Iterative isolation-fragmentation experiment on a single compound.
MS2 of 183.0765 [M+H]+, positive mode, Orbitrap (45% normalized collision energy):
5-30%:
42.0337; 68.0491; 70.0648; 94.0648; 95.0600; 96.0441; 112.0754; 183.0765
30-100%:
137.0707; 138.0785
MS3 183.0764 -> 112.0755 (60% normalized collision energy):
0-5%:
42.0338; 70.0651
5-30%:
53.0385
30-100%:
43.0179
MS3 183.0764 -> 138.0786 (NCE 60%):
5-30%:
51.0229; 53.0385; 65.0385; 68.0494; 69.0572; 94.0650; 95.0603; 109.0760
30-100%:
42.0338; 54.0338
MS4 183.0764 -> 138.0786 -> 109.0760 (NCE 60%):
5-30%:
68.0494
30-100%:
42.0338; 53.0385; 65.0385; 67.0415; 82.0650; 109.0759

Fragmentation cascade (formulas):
C8H11N2O3+ -(CHO2)-> C7H10N2O+ -(CHO)-> C6H9N2+
- Identify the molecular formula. C8H10N2O3
- Best-matching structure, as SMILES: Cc1nc(=O)[nH]c(C)c1CC(=O)O
